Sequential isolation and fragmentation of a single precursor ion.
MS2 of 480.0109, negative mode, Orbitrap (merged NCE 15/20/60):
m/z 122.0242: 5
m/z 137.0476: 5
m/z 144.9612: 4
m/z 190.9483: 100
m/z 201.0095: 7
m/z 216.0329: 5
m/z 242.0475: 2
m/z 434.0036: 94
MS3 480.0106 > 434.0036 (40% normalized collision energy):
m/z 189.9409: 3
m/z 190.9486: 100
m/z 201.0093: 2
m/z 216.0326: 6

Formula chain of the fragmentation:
C18H20Cl2NO6S2- -(CH2O2)-> C17H18Cl2NO4S2-
Adduct: [M+HCOO]-
Formula: C17H19Cl2NO4S2
Smiles: COc1ccc(S(=O)(=O)NCCSCc2ccc(Cl)cc2Cl)cc1OC
